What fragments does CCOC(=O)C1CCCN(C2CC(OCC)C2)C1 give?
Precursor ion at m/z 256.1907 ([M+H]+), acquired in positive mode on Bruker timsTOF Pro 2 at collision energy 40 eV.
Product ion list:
strong (>30%): 71.050 [C4H7O+] 136.113 [C9H14N+] 182.118 [C10H16NO2+]
medium (5-30%): 82.066 [C5H8N+] 84.082 [C5H10N+] 110.097 [C7H12N+] 134.097 [C9H12N+] 210.150 [C12H20NO2+]
